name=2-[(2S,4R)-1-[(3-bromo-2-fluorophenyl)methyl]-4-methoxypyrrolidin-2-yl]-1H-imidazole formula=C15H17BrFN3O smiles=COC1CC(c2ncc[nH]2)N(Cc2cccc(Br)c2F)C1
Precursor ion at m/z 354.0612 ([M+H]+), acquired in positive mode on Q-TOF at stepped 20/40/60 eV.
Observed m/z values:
(108.037,199) (C7H5F+)
(186.956,1000) (C7H5BrF+)
(253.998,254) (C11H10BrFN+)
(286.024,719) (C12H14BrFNO+)
(354.061,90) (C15H18BrFN3O+)
Ion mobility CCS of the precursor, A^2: 167.6
